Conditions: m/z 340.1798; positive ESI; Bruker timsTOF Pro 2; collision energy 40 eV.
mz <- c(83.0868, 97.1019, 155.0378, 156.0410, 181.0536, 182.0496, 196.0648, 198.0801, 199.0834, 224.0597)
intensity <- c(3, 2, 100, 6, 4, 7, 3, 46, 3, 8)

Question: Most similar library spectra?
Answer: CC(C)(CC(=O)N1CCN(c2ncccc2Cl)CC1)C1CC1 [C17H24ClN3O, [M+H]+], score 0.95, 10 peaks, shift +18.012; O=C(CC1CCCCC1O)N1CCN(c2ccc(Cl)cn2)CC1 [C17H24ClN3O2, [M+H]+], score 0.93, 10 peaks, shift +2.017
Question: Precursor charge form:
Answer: [M+H]+
Question: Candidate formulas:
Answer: C15H25N5O2S (-1.1 ppm), C13H19F2N9 (-1.8 ppm), C17H26ClN3O2 (+3.4 ppm), C16H26N3O3P (+4.0 ppm); 32 CHNOPSFCl formulas within 10 ppm
Question: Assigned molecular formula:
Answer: C17H26ClN3O2
Question: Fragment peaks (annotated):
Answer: 224.0597 C10H11ClN3O+; 198.0801 C9H13ClN3+; 182.0496 C8H9ClN3+; 181.0536 C9H10ClN2+; 155.0378 C7H8ClN2+; 83.0868 C6H11+
Question: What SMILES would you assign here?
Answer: CC(C)(C)CC(O)CC(=O)N1CCN(c2ncccc2Cl)CC1
